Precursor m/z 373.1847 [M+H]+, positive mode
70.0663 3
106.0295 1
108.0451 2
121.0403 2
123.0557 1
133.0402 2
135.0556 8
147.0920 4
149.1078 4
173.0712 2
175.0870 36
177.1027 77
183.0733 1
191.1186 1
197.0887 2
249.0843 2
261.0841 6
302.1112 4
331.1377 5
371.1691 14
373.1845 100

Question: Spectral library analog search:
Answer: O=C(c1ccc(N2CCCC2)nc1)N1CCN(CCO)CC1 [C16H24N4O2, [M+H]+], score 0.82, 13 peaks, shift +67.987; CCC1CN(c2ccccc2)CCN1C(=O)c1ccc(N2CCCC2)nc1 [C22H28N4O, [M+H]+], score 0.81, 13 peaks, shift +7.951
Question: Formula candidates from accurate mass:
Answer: C20H22F2N4O (+3.4 ppm), C13H19F3N10 (+7.5 ppm), C20H20N8 (-9.9 ppm); 71 CHNOPSFCl formulas within 10 ppm
Question: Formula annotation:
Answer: C20H22F2N4O
Question: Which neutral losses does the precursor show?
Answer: C4H9N (pyrrolidine) to 302.1112
Question: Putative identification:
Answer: 1-(2,5-difluorophenyl)-4-[6-(pyrrolidin-1-yl)pyridine-3-carbonyl]piperazine
Question: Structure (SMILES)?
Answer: O=C(c1ccc(N2CCCC2)nc1)N1CCN(c2cc(F)ccc2F)CC1
Question: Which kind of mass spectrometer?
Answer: Bruker timsTOF Pro 2
Question: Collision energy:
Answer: 40 eV
Question: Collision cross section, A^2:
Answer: 199.3
